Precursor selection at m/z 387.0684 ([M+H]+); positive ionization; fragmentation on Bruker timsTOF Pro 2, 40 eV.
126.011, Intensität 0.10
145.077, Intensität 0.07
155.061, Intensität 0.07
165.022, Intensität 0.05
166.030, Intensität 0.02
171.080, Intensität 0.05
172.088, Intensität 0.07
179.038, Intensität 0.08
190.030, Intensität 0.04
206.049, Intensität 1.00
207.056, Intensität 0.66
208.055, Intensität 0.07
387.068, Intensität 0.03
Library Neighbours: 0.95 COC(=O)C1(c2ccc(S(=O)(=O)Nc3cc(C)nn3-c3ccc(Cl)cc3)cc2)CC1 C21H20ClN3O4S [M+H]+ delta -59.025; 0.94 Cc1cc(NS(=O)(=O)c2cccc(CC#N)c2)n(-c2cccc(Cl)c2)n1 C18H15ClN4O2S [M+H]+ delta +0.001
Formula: C18H15ClN4O2S
Smiles: Cc1cc(NS(=O)(=O)c2cccc(CC#N)c2)n(-c2ccc(Cl)cc2)n1
